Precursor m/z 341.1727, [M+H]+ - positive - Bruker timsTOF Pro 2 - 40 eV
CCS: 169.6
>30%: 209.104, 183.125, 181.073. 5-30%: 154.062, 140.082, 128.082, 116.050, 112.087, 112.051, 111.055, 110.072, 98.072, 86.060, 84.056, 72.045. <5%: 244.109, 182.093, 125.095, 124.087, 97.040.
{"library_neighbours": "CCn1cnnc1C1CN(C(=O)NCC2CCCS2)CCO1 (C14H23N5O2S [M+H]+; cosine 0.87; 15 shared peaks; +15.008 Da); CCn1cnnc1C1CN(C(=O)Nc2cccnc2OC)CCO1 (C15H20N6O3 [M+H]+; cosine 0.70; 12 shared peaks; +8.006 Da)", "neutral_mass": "340.1648", "formula": "C17H20N6O2", "groups": "nitrile; urea; benzene ring; morpholine", "smiles": "CCn1cnnc1C1CN(C(=O)NCc2cccc(C#N)c2)CCO1"}
